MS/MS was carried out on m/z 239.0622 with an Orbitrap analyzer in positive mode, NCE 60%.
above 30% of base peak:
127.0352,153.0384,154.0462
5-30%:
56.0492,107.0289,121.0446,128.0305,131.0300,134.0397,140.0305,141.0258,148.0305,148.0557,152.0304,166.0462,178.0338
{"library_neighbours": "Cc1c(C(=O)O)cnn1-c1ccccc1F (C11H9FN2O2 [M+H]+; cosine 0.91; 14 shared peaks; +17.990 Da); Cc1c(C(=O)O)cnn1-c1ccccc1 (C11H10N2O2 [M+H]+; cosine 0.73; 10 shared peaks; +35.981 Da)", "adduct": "[M+H]+", "candidate_formulas": "C16H11Cl (0.0 ppm), C6H9ClF2N6 (+1.7 ppm), C11H8F2N2O2 (-1.9 ppm), C12H12FO2P (-4.1 ppm), C13H12ClFO (-4.8 ppm); 9 CHNOPSFCl formulas within 5 ppm", "formula": "C11H8F2N2O2", "smiles": "Cc1c(C(=O)O)cnn1-c1ccc(F)cc1F", "name": "1-(2,4-difluorophenyl)-5-methyl-1H-pyrazole-4-carboxylic acid"}
